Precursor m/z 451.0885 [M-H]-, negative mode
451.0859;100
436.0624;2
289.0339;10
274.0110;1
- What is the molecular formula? C20H20O12
- Assign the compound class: Benzopyrans / 1-benzopyrans
- Assigned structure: C1(O)C(CO)OC(Oc2cc(O)c3c(=O)c4c(O)ccc(O)c4oc3c2OC)C(O)C1O
- Instrument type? Orbitrap ID-X
- CE: NCE 20%
